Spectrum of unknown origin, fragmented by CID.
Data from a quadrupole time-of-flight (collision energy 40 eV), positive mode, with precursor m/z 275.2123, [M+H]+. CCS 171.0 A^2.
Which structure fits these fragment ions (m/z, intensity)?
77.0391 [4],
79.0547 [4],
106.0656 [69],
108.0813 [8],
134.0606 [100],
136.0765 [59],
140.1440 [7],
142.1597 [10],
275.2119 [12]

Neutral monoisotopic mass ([M+H]+): 275.2123 - 1.0073 = 274.2050 Da
Q: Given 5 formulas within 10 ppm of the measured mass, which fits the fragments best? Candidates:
C17H26N2O +1.9 ppm, 100%
C14H27FN2O2 -2.3 ppm, 6%
C10H23FN8 +7.5 ppm, 11%
Checked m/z 136.0765 again - fits C8H10NO+ under C17H26N2O, nothing fits under C10H23FN8.
Taking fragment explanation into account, C17H26N2O ranks highest (+1.9 ppm; RDBE 6).
Reading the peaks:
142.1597 C9H20N+, loss of C8H7NO
140.1440 C9H18N+, loss of C8H9NO
136.0765 C8H10NO+, loss of C9H17N
134.0606 C8H8NO+, loss of C9H19N
108.0813 C7H10N+, loss of C10H17NO
106.0656 C7H8N+, loss of C10H19NO
79.0547 C6H7+, loss of C11H20N2O
Substructures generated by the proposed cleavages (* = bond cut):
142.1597 *N1CCCC(CC)(CC)C1
140.1440 *N1CCCC(CC)(CC)C1
136.0765 *C(=O)c1ccc(C)nc1C
134.0606 *C(=O)c1ccc(C)nc1C
Compound: CCC1(CC)CCCN(C(=O)c2ccc(C)nc2C)C1; Formula: C17H26N2O
